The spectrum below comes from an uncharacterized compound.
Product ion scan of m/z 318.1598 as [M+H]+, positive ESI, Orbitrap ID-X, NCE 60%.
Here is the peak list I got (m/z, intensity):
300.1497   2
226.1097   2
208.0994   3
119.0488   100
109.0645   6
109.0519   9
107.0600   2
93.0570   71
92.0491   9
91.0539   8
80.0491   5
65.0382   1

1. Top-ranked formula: C20H19N3O
2. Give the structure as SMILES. c1ncccc1CNc1ccc(NC(=O)c2cccc(C)c2)cc1
